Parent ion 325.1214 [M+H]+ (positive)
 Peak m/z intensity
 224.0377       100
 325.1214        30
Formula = C15H20N2O4S
Fragments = 224.0377 C10H10NO3S+
Smiles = CC1CN(C(=O)c2cccc(N3CCCS3(=O)=O)c2)CCO1
Instrument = Orbitrap ID-X
Collision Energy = NCE 20%
